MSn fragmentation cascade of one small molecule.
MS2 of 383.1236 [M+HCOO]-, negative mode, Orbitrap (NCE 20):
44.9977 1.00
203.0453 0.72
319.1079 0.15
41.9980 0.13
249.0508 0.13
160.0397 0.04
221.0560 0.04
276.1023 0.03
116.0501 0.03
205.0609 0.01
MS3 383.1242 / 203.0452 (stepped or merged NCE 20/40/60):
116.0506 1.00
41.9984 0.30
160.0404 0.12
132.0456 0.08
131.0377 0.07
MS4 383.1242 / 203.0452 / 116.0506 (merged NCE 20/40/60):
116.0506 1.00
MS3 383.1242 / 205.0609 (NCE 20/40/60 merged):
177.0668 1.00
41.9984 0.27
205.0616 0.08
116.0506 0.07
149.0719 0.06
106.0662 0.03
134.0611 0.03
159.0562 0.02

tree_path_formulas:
C20H19N2O6-, minus C10H12O3 gives C10H7N2O3-, minus C2HNO3 gives C8H6N-
C20H19N2O6-, minus C10H10O3 gives C10H9N2O3-
1. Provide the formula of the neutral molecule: C19H18N2O4
2. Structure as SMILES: C1(=O)N(CC(N)=O)c2ccccc2C1(O)C(C)C(=O)c1ccccc1
3. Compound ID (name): 2-[3-hydroxy-2-oxo-3-(1-oxo-1-phenylpropan-2-yl)-2,3-dihydro-1H-indol-1-yl]acetamide
